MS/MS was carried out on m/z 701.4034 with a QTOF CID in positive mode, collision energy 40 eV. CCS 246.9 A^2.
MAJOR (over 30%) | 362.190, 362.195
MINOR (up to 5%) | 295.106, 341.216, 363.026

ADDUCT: [2M+Na]+
FORMULA: C19H25N5O
FRAGMENTS: 362.195 C19H25N5NaO+
